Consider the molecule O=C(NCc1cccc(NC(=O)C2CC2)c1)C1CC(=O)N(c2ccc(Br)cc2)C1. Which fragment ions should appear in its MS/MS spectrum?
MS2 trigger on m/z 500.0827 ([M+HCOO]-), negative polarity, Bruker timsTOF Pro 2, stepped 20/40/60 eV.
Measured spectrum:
m/e	RA	assignment
271.109	100	C15H15N2O3-
454.077	33	C22H21BrN3O3-
98.024	17	C4H4NO2-
203.082	3	C11H11N2O2-
CCS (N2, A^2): 212.2
